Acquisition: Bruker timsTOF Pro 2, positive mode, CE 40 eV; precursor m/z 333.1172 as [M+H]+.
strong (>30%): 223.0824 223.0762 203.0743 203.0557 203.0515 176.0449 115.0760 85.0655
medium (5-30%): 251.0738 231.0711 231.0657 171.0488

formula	C13H15F3N4O3
groups	methoxy; pyrazole; trifluoromethyl
smiles	COC1(c2nc(-c3cn(C)nc3C(F)(F)F)no2)CCOCC1
name	5-(4-methoxyoxan-4-yl)-3-[1-methyl-3-(trifluoromethyl)-1H-pyrazol-4-yl]-1,2,4-oxadiazole
